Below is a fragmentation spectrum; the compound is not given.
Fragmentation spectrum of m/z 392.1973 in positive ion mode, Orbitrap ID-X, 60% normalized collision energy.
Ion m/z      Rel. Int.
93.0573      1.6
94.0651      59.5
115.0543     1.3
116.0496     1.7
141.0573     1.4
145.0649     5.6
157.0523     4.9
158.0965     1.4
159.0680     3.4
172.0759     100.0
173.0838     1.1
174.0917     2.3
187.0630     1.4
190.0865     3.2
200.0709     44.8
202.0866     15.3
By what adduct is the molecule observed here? [M+H]+. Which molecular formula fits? C23H25N3O3. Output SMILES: COc1ccc2cc(C(=O)N3CCC(O)(Cc4ccncc4)CC3)c(C)nc2c1.
